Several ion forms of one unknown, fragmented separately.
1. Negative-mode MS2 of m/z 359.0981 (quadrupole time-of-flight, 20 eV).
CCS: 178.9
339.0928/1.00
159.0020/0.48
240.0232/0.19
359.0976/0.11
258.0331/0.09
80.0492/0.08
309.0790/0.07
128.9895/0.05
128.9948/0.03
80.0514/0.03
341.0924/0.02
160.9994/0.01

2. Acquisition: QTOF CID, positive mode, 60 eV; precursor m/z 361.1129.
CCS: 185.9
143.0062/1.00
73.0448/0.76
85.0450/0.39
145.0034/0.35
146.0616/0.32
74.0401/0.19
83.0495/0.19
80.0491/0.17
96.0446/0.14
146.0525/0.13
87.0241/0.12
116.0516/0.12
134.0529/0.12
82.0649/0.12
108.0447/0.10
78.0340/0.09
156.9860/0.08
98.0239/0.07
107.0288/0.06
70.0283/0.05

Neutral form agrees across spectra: 360.1054 from 359.0981 as [M-H]-; 360.1056 from 361.1129 as [M+H]+.
Formula: C16H19ClF2N2O3
Fragments: from the [M-H]- precursor, 339.0928 C16H17ClFN2O3-, 240.0232 C11H8ClFNO2-, 159.0020 C7H5ClFO-, 80.0492 C5H6N-
Smiles: O=C(NC1CCOC1c1ccc(Cl)c(F)c1)N1CCC(F)(CO)C1
